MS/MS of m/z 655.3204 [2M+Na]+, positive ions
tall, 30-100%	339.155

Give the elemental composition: C15H20N6O2
Determine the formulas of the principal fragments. 339.155 C15H20N6NaO2+
Degrees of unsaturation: 9
Instrument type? Bruker timsTOF Pro 2
CE: 20 eV
CCS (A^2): 258.7
